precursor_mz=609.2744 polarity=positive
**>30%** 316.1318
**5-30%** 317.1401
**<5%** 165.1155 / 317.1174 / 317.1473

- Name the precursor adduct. [2M+Na]+
- Top-ranked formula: C16H20FNO3
- Which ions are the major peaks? 316.1318 C16H20FNNaO3+
- Structure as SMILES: O=C(COc1ccc(F)cc1)N1CCCC2(CCOC2)C1
- Compound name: 2-(4-fluorophenoxy)-1-{2-oxa-7-azaspiro[4.5]decan-7-yl}ethan-1-one
- MS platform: Bruker timsTOF Pro 2
- Collision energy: 40 eV
- Collision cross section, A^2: 243.1
